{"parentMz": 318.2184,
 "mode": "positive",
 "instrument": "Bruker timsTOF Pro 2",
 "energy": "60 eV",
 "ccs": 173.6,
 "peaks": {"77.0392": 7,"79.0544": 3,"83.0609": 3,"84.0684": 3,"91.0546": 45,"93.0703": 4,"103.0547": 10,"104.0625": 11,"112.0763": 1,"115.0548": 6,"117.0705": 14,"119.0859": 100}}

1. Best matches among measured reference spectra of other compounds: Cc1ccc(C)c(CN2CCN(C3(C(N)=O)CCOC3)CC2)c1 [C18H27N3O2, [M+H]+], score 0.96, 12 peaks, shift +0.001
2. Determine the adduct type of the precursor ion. [M+H]+
3. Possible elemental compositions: C11H27N9S (+0.3 ppm), C18H27N3O2 (+2.5 ppm), C16H32NO3P (-2.7 ppm), C11H24FN9O (+7.4 ppm), C15H31N3O2S (-8.1 ppm); 12 CHNOPSFCl formulas within 10 ppm
4. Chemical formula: C18H27N3O2
5. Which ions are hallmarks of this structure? 91.0546 = benzyl/tropylium, 77.0392 = phenyl
6. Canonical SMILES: Cc1cccc(CN2CCN(C3(C(N)=O)CCOC3)CC2)c1C
